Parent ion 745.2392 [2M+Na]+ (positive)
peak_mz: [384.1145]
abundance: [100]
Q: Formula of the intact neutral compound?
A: C18H20FN3O2S
Q: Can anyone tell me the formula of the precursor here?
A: C36H40F2N6NaO4S2+
Q: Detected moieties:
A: amide; tertiary amine; benzene ring; pyrrolidine; thiazole; aryl fluoride
Q: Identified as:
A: N-{4H,5H,6H-cyclopenta[d][1,3]thiazol-2-yl}-2-[3-(3-fluorophenoxy)pyrrolidin-1-yl]acetamide
Q: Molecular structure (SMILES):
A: c1(OC2CCN(CC(=O)Nc3nc4c(s3)CCC4)C2)cccc(F)c1
Q: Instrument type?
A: Bruker timsTOF Pro 2
Q: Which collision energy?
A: 40 eV
Q: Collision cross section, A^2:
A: 276.2
